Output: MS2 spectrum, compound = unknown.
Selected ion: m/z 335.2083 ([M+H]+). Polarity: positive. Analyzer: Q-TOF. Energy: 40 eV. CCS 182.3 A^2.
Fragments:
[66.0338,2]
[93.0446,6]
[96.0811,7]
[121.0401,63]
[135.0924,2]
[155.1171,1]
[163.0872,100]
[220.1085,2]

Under [M+H]+, neutral M equals 335.2083 - 1.0073 = 334.2010 Da.
Mass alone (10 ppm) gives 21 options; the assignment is C17H26N4O3, error +1.6 ppm, RDBE 7.
Fragments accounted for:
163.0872 C9H11N2O+, loss of C8H16N2O2
121.0401 C6H5N2O+, loss of C11H22N2O2
96.0811 C6H10N+, loss of C11H17N3O3
93.0446 C5H5N2+, loss of C12H22N2O3
The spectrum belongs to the C17H26N4O3 compound CNC(=O)CC1(O)CCCN(C(=O)c2ccc(NC(C)C)nc2)C1.
